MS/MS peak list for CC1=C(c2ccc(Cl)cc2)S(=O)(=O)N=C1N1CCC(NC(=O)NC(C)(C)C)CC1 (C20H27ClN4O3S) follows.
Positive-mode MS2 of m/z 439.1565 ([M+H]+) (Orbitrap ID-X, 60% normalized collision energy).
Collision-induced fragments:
strong (>30%): 269.015 259.100 [C15H16ClN2+] 205.053 [C11H10ClN2+] 176.026 [C10H7ClN+] 170.084 165.102 [C9H13N2O+] 109.076 [C6H9N2+] 80.049 [C5H6N+]
